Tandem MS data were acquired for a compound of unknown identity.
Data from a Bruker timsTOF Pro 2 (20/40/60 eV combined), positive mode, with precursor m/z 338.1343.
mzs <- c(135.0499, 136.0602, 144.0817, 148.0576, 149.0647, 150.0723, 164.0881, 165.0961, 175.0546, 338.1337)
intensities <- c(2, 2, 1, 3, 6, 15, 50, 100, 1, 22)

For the [M+H]+ case the neutral comes to 338.1343 - 1.0073 = 337.1270 Da.
Elemental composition C16H20FN3O2S (+3.0 ppm, RDBE 8), picked from 58 formulas within 10 ppm.
Peak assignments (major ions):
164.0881 C10H11FN+, loss of C6H10N2O2S
150.0723 C9H9FN+, loss of C7H12N2O2S
Fragment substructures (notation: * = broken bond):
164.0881 *N1CCCc2ccc(F)c(C)c21
150.0723 *c1c(F)ccc2c1N(*)CCC2
Structure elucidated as CCn1cc(S(=O)(=O)N2CCCc3ccc(F)c(C)c32)nc1C; its formula is C16H20FN3O2S.
